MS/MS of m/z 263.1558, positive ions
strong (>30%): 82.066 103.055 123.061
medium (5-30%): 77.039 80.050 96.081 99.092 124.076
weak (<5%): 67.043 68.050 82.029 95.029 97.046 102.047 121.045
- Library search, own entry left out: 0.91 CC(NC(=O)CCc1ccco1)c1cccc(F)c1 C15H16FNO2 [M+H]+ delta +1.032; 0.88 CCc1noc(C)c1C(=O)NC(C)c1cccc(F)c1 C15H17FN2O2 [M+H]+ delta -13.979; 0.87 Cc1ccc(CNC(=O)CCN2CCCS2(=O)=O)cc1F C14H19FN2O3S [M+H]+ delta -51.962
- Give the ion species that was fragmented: [M+H]+
- Best-fit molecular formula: C15H19FN2O
- Molecular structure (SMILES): CC(NC1CC(=O)N(C2CC2)C1)c1cccc(F)c1
- Which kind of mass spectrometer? Bruker timsTOF Pro 2
- Collision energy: 40 eV
- CCS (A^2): 161.0
